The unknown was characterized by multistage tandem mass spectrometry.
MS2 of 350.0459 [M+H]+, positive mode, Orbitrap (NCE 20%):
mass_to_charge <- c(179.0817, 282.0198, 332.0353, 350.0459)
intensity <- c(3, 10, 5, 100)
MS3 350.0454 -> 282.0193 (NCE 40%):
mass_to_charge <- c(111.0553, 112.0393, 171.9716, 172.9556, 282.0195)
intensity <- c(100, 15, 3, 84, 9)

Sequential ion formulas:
C16H14Cl2N3O2+ -(C4H4O)-> C12H10Cl2N3O+
Question: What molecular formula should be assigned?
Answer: C16H13Cl2N3O2
Question: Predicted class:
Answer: Benzoic acids and derivatives
Question: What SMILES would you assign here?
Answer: O=C(Nc1ccnc(NC(=O)C2CC2)c1)c1c(Cl)cccc1Cl
